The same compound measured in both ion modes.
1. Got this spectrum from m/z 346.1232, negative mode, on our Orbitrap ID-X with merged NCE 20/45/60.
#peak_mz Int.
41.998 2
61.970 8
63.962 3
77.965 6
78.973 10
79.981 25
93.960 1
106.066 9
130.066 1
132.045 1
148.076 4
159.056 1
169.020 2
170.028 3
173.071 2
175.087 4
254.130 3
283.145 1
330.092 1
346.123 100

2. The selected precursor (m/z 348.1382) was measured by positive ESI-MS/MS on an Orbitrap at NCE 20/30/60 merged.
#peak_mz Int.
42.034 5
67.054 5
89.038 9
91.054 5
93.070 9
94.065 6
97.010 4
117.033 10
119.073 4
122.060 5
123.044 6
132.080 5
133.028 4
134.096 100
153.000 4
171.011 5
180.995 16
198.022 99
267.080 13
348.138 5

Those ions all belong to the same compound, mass 347.1305 from 346.1232 as [M-H]-, 347.1309 from 348.1382 as [M+H]+.
Question: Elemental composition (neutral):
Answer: C17H21N3O3S
Question: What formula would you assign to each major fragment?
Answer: from the [M-H]- precursor, 106.066 C7H8N-, 79.981 H2NO2S-, 78.973 HNO2S-, 77.965 NO2S-, 61.970 NOS-
Question: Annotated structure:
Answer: Cc1c(C(=O)N2CCCC2c2cccn2C)cccc1S(N)(=O)=O
